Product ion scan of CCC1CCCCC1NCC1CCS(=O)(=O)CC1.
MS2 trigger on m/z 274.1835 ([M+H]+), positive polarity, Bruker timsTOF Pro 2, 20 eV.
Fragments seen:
69.070,11|111.117,31|147.048,23|164.075,57|166.071,4|
274.184,100
CCS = 164.9
